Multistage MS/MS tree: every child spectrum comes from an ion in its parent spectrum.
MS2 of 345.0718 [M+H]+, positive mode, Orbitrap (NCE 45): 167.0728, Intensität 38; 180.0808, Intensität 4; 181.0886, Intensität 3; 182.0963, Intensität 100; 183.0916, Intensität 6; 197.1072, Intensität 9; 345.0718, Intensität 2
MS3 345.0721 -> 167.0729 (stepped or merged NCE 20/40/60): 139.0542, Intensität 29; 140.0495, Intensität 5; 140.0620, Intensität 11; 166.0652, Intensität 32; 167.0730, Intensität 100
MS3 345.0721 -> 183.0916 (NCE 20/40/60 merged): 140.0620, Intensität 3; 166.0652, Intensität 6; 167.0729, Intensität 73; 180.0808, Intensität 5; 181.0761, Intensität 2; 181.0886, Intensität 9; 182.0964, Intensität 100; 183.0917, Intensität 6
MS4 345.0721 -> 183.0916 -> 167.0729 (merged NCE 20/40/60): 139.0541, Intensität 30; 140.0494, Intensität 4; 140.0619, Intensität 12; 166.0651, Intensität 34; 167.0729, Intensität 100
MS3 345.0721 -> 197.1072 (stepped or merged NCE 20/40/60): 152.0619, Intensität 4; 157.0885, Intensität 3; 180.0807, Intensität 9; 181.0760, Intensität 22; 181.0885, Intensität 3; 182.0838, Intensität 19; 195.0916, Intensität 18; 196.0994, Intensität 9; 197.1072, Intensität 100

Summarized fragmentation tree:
C17H17N2O2S2+ -(C5H8NO2S2)-> C12H9N+
C17H17N2O2S2+ -(C5H6O2S2)-> C12H11N2+ -(H2N)-> C12H9N+
C17H17N2O2S2+ -(C4H4O2S2)-> C13H13N2+
{"formula": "C17H16N2O2S2", "smiles": "Cc1cccc(-c2ncccc2CNS(=O)(=O)c2cccs2)c1", "name": "N-{[2-(3-METHYLPHENYL)PYRIDIN-3-YL]METHYL}THIOPHENE-2-SULFONAMIDE"}
